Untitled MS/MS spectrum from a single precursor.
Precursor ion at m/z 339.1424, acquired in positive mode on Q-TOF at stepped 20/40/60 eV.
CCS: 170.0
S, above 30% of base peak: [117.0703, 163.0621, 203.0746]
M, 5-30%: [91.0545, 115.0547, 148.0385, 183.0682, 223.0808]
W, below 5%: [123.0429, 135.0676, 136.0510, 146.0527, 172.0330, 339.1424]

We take [M+H]+, so the intact neutral weighs 339.1424 - 1.0073 = 338.1351 Da.
Only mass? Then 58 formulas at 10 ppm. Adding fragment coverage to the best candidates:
C16H17F3N4O -1.0 ppm, 100%
C11H15FN10O2 -3.6 ppm, 100%
C12H19N8O2P -5.1 ppm, 100%
Coverage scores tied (C16H17F3N4O, C11H15FN10O2); formula set to C16H17F3N4O (-1.0 ppm, RDBE 9).
Key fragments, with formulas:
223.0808 C7H10F3N4O+, loss of C9H8
203.0746 C7H9F2N4O+, loss of C9H9F
183.0682 C7H8FN4O+, loss of C9H10F2
163.0621 C7H7N4O+, loss of C9H11F3
117.0703 C9H9+, loss of C7H9F3N4O
115.0547 C9H7+, loss of C7H11F3N4O
91.0545 C7H7+, loss of C9H11F3N4O; benzyl/tropylium
Cleaved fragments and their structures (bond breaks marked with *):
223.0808 *N(C)C(=O)Nc1cn(C)nc1C(F)(F)F
117.0703 *C1CCc2ccccc21
115.0547 *C1CCc2ccccc21
91.0545 *Cc1ccccc1*
Annotation: CN(C(=O)Nc1cn(C)nc1C(F)(F)F)C1CCc2ccccc21, C16H17F3N4O
